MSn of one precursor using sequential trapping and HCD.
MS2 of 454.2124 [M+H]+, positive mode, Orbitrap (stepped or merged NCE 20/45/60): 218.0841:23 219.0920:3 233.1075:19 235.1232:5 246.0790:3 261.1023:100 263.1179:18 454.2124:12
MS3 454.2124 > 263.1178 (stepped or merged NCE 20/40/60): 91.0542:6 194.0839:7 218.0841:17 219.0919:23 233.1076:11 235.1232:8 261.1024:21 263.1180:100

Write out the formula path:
C28H28N3O3+ -(C11H13NO2)-> C17H15N2O+
formula: C28H27N3O3
name: SIS3 free base
smiles: COc1cc2c(cc1OC)CN(C(=O)C=Cc1c(-c3ccccc3)n(C)c3ncccc13)CC2
